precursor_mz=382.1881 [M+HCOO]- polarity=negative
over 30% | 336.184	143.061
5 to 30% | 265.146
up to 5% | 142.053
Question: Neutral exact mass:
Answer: 337.1903
Question: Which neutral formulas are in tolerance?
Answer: C19H31NS2 (+0.3 ppm), C11H27N7O3S (+0.9 ppm), C19H23N5O (-1.1 ppm), C14H23F4N5 (+2.8 ppm), C15H29ClFN3O2 (-9.9 ppm); 21 CHNOPSFCl formulas within 10 ppm
Question: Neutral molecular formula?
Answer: C19H23N5O
Question: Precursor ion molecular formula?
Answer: C20H24N5O3-
Question: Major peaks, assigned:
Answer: 336.184 C19H22N5O-; 265.146 C16H17N4-; 143.061 C9H7N2-
Question: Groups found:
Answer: amide; benzene ring; pyridine; pyrazole
Question: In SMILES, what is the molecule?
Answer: CCNC(=O)c1cc(NCc2cn(C)nc2CC)nc2ccccc12
Question: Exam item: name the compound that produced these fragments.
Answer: N-ethyl-2-{[(3-ethyl-1-methyl-1H-pyrazol-4-yl)methyl]amino}quinoline-4-carboxamide
Question: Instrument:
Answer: Bruker timsTOF Pro 2
Question: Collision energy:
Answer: 20/40/60 eV combined
Question: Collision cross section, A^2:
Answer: 198.5
